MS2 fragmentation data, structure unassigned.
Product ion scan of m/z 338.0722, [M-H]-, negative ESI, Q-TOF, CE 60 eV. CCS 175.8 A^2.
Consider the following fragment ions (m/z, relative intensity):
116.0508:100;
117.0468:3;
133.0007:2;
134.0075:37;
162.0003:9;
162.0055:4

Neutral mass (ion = [M-H]-): 338.0722 + 1.0073 = 339.0795 Da.
Formula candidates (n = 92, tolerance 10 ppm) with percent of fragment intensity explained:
C11H16F3N5S2 -1.3 ppm, 100%
C16H13N5O2S +1.4 ppm, 100%
C11H14ClN9S +3.9 ppm, 100%
C13H11F2N5O4 +4.6 ppm, 100%
Both C16H13N5O2S and C11H16F3N5S2 account for the product ions equally. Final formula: C16H13N5O2S (+1.4 ppm, RDBE 13).
Product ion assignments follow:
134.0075 C7H4NS-, loss of C9H8N4O2
116.0508 C8H6N-, loss of C8H6N4O2S
In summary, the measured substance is Cc1ccc(C#N)cc1S(=O)(=O)Nc1ncn(-c2ccccc2)n1, of composition C16H13N5O2S.
